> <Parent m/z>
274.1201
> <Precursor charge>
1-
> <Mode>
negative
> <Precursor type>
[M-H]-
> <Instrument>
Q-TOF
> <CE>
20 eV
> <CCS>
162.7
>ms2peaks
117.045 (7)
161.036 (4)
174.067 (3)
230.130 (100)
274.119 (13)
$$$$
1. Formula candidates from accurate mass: C14H17N3O3 (+1.4 ppm), C10H21F3NO2P (+4.3 ppm), C12H22NO4P (-4.6 ppm), C9H17F4N3O2 (+6.1 ppm), C14H17F4N (-8.5 ppm); 16 CHNOPSFCl formulas within 10 ppm
2. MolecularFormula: C14H17N3O3
3. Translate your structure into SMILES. C(=O)(O)CN(C(=O)c1n[nH]c2ccccc12)C(C)CC
